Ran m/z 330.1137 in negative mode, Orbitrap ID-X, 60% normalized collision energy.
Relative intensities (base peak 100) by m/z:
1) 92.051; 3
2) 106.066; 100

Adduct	[M-H]-
Candidate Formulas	C21H17NO3 (+0.4 ppm), C8H16F3N7O4 (-1.8 ppm), C18H18FNO4 (-3.0 ppm); 30 CHNOPSFCl formulas within 5 ppm
Formula	C21H17NO3
Smiles	CN(C(=O)c1ccccc1-c1ccccc1C(=O)O)c1ccccc1
